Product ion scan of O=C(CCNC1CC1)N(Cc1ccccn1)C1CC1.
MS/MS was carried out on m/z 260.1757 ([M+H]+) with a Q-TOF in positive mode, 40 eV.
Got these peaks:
#,M/Z,height %
1,65.0392,2
2,70.0658,26
3,80.0498,5
4,92.0499,100
5,93.0575,53
6,106.0659,2
7,107.0609,4
8,117.0577,15
9,119.0606,2
10,120.0814,3
11,130.0656,2
12,132.0814,23
13,149.1076,79
CCS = 161.3
